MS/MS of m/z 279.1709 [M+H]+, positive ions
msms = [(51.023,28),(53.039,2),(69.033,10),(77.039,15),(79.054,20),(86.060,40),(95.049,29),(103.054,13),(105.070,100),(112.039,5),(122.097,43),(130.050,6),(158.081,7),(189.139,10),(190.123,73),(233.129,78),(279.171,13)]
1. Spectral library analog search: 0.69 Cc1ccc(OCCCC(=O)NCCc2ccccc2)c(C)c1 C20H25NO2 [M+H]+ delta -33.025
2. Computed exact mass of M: 278.1630
3. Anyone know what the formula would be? C15H22N2O3
4. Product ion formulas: 233.129 C13H17N2O2+, 190.123 C12H16NO+, 122.097 C8H12N+, 105.070 C8H9+, 86.060 C4H8NO+
5. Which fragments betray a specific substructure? 77.039 = phenyl
6. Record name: santacruzamate A
7. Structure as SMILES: CCOC(=O)NCCCC(=O)NCCc1ccccc1
8. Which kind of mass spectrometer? Orbitrap ID-X, MSn scans merged into one pseudo-MS2
9. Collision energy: NCE 15/20/40/60 merged
